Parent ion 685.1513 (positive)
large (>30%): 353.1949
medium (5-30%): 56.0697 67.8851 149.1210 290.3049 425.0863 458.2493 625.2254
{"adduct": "[2M+H]+", "formula": "C14H18N2O4S2", "smiles": "Cc1ccsc1CN(C)C(=O)c1ccc(CNS(C)(=O)=O)o1", "instrument": "Bruker timsTOF Pro 2", "collision_energy": "60 eV", "ccs": "232.4"}
